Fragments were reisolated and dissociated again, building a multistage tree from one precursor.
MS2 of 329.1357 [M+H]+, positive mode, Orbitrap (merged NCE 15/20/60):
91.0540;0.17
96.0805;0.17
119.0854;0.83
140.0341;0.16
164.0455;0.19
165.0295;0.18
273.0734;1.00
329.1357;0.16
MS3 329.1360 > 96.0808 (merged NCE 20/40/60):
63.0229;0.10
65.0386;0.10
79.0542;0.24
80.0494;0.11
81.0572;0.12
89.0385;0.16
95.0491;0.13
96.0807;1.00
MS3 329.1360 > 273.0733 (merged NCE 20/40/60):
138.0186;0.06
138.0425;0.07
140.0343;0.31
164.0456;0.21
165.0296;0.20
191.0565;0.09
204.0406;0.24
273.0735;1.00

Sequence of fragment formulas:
C15H17N6O3+ -(C4H8)-> C11H9N6O3+
Candidate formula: C15H16N6O3. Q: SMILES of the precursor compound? CC(C)(C)OC(=O)c1ccc(-n2[nH]cc(-n3ccnn3)c2=O)nc1. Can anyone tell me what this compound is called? IOX4.
